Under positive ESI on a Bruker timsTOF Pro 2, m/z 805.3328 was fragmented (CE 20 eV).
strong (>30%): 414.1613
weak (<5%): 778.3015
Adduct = [2M+Na]+
Neutral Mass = 391.1707
Formula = C20H23F2N3O3
